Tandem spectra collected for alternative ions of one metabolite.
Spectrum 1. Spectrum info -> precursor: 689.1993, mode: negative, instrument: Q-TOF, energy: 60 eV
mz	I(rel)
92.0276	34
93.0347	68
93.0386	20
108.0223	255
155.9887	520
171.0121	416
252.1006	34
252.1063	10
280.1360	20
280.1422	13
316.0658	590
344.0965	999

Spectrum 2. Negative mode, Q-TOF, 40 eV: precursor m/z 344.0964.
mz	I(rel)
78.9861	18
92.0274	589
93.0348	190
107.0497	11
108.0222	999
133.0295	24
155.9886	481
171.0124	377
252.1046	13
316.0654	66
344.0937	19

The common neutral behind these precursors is 345.1033 from 689.1993 as [2M-H]-, 345.1037 from 344.0964 as [M-H]-.
Formula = C18H19NO4S
Fragments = from the [2M-H]- precursor, 344.0965 C18H18NO4S-, 316.0658 C16H14NO4S-, 171.0121 C7H7O3S-, 155.9887 C6H4O3S-, 93.0347 C6H5O-
Smiles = O=C(CS(=O)(=O)c1ccc(O)cc1)NC1(c2ccccc2)CCC1
